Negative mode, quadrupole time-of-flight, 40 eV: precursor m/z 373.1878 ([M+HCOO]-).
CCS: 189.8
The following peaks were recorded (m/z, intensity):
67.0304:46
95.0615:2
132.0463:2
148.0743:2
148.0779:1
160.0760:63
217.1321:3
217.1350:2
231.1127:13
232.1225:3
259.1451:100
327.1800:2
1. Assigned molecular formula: C18H24N4O2
2. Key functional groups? amide; benzene ring; pyrazole
3. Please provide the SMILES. CCC(C)NC(=O)c1cccc(CNC(=O)CCn2cccn2)c1
